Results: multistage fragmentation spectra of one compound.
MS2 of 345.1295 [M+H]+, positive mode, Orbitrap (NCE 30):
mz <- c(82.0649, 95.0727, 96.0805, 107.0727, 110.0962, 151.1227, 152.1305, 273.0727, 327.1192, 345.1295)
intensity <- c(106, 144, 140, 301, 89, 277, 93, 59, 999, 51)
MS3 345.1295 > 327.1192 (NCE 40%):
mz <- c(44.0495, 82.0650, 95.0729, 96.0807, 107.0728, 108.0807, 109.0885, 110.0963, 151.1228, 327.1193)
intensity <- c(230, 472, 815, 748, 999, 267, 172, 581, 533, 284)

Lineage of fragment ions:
C15H25N2O3S2+ -(H2O)-> C15H23N2O2S2+
FORMULA	C15H24N2O3S2
SMILES	CCc1ccc(S(=O)(=O)N2CCN(CC(O)C3CC3)CC2)s1
